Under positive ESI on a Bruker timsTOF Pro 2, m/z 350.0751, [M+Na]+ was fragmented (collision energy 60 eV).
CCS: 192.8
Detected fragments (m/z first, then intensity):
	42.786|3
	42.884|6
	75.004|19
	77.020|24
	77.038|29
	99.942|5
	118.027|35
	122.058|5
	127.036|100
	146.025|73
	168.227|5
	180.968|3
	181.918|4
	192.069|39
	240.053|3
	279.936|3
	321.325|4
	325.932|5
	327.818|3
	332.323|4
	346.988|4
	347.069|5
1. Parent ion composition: C14H15F2N3NaO2S+
2. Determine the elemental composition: C14H15F2N3O2S
3. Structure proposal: O=S(=O)(Cc1ccc(F)cc1F)c1nnc2n1CCCCC2
4. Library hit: 3-[(2,4-difluorophenyl)methanesulfonyl]-5H,6H,7H,8H,9H-[1,2,4]triazolo[4,3-a]azepine
